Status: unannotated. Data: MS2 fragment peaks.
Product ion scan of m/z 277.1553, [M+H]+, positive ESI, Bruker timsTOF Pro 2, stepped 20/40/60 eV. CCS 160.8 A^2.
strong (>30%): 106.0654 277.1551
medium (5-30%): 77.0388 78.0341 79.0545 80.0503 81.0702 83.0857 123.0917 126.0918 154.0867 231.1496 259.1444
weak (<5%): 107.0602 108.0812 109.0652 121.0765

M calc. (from [M+H]+): 277.1553 - 1.0073 = 276.1480 Da
Note: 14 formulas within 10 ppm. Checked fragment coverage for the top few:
C8H20N8OS -0.2 ppm, 97%
C15H20N2O3 +2.3 ppm, 100%
C9H21N6O2P +6.0 ppm, 100%
C13H17FN6 -6.7 ppm, 80%
C8H17FN8O2 +7.9 ppm, 97%
Parsimony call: C15H20N2O3 (+2.3 ppm, RDBE 7) beats C9H21N6O2P, which covers the fragments equally but needs more heteroatom kinds.
Major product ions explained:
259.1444 C15H19N2O2+, loss of water (H2O)
231.1496 C14H19N2O+, loss of formic acid (or H2O + CO) (CH2O2)
154.0867 C8H12NO2+, loss of C7H9NO
126.0918 C7H12NO+, loss of C8H9NO2
106.0654 C7H8N+, loss of C8H13NO3
81.0702 C6H9+, loss of C9H12N2O3
79.0545 C6H7+, loss of C9H14N2O3
78.0341 C5H4N+, loss of C10H17NO3
77.0388 C6H5+, loss of C9H16N2O3
Final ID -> CC(NC(=O)C1CCC(C(=O)O)CC1)c1cccnc1 | C15H20N2O3
Stereochemistry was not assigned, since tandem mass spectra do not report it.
